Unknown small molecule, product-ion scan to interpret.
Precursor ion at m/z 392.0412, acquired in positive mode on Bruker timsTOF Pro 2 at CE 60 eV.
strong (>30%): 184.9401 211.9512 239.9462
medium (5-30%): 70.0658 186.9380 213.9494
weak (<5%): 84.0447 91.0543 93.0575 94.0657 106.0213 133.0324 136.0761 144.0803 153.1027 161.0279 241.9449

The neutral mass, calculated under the [M+H]+ assumption, is 392.0412 - 1.0073 = 391.0339 Da.
Elemental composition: C17H15BrFN3O2, +1.9 ppm, RDBE 11.
Here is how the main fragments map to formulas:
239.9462 C9H4BrFNO+, loss of C8H12N2O
211.9512 C8H4BrFN+, loss of C9H12N2O2
153.1027 C8H13N2O+, loss of C9H3BrFNO
93.0575 C6H7N+, loss of C11H9BrFN2O2
70.0658 C4H8N+, loss of C13H8BrFN2O2; pyrrolinium (proline/pyrrolidine immonium)
Fragment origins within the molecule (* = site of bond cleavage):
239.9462 *C(=O)c1cc2c(F)cc(Br)cc2[nH]1
211.9512 *c1cc2c(F)cc(Br)cc2[nH]1
153.1027 *N1CCCC1c1cc(C)on1
70.0658 *C1CCCN1*
Taken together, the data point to 6-bromo-4-fluoro-2-[2-(5-methyl-1,2-oxazol-3-yl)pyrrolidine-1-carbonyl]-1H-indole (C17H15BrFN3O2; Cc1cc(C2CCCN2C(=O)c2cc3c(F)cc(Br)cc3[nH]2)no1).
